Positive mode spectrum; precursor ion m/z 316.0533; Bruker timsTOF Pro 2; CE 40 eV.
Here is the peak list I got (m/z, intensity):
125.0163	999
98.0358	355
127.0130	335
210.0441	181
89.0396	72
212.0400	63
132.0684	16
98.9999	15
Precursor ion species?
[M+H]+
Determine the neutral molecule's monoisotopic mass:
315.0444
Calculated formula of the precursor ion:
C12H15ClN3O3S+
Major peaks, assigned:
98.0358 C3H4N3O+, 89.0396 C7H5+
How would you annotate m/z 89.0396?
C7H5+
Single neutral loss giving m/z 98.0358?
C9H11ClO2S
Suggest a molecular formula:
C12H14ClN3O3S
From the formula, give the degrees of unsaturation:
7
Please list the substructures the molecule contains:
phenol, benzene ring, aryl chloride
Annotation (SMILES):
c1cc(Cl)cc(CS(=O)(=O)c2nnc(O)n2CCC)c1
